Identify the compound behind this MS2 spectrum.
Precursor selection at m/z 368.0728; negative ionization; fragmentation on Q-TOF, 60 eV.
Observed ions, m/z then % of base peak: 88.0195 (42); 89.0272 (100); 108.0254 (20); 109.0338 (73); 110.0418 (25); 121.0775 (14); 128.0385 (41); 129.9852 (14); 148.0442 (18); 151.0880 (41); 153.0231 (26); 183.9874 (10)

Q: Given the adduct [M-H]-, what is the neutral mass? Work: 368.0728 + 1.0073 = 369.0801 Da.
Mass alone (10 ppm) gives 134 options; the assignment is C15H16FN3O5S, error +1.6 ppm, RDBE 9.
My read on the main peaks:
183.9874 C7H3FNO2S-, loss of C8H12N2O3
151.0880 C8H11N2O-, loss of C7H4FNO4S
121.0775 C7H9N2-, loss of C8H6FNO5S
110.0418 C6H5FN-, loss of C9H10N2O5S
108.0254 C6H3FN-, loss of C9H12N2O5S
89.0272 C6H3N-, loss of C9H12FN2O5S
88.0195 C6H2N-, loss of C9H13FN2O5S
Fragment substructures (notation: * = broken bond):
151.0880 *c1cnn(C2CCOCC2)c1
110.0418 *Nc1ccc(*)c(F)c1
108.0254 *Nc1ccc(*)c(F)c1
With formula C15H16FN3O5S, the structure that explains the spectrum is O=C(O)c1ccc(NS(=O)(=O)c2cnn(C3CCOCC3)c2)cc1F.
